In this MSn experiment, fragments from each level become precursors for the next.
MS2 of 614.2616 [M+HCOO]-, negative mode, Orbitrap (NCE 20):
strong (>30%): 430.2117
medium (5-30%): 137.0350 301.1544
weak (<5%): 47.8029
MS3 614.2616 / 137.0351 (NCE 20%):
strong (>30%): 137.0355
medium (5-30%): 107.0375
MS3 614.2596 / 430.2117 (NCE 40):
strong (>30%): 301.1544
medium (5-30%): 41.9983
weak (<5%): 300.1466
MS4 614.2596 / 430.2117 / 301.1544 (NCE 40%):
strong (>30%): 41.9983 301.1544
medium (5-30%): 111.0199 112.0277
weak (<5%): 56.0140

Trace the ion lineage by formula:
C33H36N5O7-, minus C27H31N3O5 gives C6H5N2O2-
C33H36N5O7-, minus C7H8N2O4 gives C26H28N3O3-, minus C9H7N gives C17H21N2O3-
formula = C32H35N5O5
smiles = c1cc(NC(=O)NC(Cc2c[nH]c3ccccc23)C(=O)NCC2(c3ccc(OC)cc3)CCCCC2)ccc1[N+](=O)[O-]
name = ML-18
